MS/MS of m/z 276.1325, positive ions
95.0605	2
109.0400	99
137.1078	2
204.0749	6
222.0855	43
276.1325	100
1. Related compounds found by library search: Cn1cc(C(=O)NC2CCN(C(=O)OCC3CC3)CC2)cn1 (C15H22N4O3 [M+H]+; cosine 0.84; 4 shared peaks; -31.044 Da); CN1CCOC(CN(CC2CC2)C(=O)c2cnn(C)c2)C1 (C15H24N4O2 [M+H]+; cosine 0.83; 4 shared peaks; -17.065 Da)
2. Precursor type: [M+H]+
3. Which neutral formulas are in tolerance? C12H16F3N3O (+2.5 ppm), C9H18ClN7O (-3.3 ppm), C10H13N9O (+3.3 ppm), C10H21F3NO2P (-3.5 ppm), C10H21N5S2 (+5.0 ppm); 16 CHNOPSFCl formulas within 10 ppm
4. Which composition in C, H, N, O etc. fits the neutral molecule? C12H16F3N3O
5. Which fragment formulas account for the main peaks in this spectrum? 222.0855 C8H11F3N3O+, 204.0749 C8H9F3N3+, 109.0400 C5H5N2O+
6. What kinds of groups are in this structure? amide, pyrazole, trifluoromethyl
7. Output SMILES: Cn1cc(C(=O)N(CCC(F)(F)F)C2CCC2)cn1
8. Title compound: N-cyclobutyl-1-methyl-N-(3,3,3-trifluoropropyl)-1H-pyrazole-4-carboxamide
9. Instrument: Bruker timsTOF Pro 2
10. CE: 20 eV
11. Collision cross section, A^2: 154.9
